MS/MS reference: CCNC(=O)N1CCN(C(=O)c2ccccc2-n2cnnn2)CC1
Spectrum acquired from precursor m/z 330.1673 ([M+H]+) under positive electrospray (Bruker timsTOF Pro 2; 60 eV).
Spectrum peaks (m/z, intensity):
87.092 | 11; 90.035 | 100; 116.050 | 6; 117.045 | 49;
144.045 | 5; 145.041 | 47; 146.061 | 2; 171.056 | 4
